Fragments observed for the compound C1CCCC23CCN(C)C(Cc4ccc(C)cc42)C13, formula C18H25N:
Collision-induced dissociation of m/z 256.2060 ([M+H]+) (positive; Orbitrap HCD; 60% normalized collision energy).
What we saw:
44.049	149
67.054	22
81.070	26
91.054	20
105.070	52
128.062	37
129.070	34
131.085	317
142.078	32
143.085	198
155.085	999
157.101	93
169.101	25
183.117	25
197.132	202
199.148	26
256.206	30
